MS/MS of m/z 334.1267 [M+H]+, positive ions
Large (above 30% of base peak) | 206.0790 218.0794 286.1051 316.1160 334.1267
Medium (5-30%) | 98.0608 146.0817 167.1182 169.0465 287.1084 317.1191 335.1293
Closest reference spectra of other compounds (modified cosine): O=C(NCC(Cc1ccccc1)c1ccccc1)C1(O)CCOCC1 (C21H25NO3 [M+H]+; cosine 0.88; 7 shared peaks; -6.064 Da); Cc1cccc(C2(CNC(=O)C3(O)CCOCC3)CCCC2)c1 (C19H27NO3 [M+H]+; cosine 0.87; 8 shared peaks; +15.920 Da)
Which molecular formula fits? C15H18F3NO4
What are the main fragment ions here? 316.1160 C15H17F3NO3+; 286.1051 C14H15F3NO2+; 218.0794 C10H11F3NO+; 206.0790 C9H11F3NO+; 146.0817 C6H12NO3+
Structure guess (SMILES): O=C(NC(CO)c1ccccc1C(F)(F)F)C1(O)CCOCC1
Which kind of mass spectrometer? Bruker timsTOF Pro 2
CE: 20 eV
Collision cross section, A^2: 170.4
